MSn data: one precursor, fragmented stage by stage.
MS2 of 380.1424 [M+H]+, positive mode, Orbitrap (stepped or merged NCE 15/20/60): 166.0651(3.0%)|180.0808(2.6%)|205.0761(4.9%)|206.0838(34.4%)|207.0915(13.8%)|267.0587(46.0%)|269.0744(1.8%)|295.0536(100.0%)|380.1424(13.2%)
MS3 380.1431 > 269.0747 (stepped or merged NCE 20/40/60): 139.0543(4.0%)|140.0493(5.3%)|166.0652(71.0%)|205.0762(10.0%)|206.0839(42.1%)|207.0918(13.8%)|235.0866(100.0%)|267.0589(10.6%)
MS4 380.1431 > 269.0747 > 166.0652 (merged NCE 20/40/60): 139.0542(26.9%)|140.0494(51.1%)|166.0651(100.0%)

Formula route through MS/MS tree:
C21H22N3O2S+ -(C6H9NO)-> C15H13N2OS+
- What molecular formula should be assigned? C21H21N3O2S
- Give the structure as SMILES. O=C(CSc1nccn(-c2cccc3ccccc23)c1=O)NC1CCCC1
